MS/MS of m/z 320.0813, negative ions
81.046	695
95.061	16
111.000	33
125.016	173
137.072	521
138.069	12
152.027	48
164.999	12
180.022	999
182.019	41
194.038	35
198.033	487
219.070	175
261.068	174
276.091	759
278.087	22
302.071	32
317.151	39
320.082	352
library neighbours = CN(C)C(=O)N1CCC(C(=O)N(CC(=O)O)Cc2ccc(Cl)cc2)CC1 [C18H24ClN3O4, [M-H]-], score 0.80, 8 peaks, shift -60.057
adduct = [M-H]-
neutral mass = 321.0880
formula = C15H16ClN3O3
fragments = 276.091 C14H15ClN3O-; 198.033 C9H9ClNO2-; 180.022 C9H7ClNO-; 137.072 C7H9N2O-; 81.046 C4H5N2-
smiles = C(c1ccc(Cl)cc1)N(CC(=O)O)C(=O)Cn1cc(C)cn1
name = 2-{N-[(4-chlorophenyl)methyl]-2-(4-methyl-1H-pyrazol-1-yl)acetamido}acetic acid
instrument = Bruker timsTOF Pro 2
collision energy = 20/40/60 eV combined
ccs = 180.4
